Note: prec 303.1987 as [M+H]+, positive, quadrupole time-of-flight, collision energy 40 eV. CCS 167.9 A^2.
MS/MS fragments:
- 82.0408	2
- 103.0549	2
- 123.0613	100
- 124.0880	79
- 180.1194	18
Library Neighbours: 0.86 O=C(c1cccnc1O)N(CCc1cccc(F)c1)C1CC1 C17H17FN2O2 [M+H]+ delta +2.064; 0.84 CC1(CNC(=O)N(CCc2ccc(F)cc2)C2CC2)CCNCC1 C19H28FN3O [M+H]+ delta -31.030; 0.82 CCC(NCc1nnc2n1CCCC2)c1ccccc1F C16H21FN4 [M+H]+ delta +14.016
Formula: C17H23FN4
Fragments: 180.1194 C11H15FN+, 124.0880 C6H10N3+, 123.0613 C8H8F+
Smiles: Cc1ccc(F)c(CNC(C)(C)c2nnc3n2CCCC3)c1
